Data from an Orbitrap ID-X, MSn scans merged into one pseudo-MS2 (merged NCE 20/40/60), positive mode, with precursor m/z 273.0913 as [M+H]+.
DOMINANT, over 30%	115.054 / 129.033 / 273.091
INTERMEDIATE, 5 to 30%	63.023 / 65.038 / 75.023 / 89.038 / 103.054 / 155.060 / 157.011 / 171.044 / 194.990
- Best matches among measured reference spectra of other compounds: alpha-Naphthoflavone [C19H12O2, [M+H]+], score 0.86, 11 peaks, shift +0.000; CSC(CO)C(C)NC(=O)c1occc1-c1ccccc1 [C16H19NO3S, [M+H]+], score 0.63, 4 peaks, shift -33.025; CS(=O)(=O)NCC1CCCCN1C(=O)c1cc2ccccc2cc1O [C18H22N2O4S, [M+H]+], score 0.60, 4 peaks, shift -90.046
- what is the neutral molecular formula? C19H12O2
- Which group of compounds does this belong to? Flavonoids
- Putative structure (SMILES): O=c1cc(-c2ccccc2)oc2ccc3ccccc3c12
- Compound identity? beta-naphthoflavone
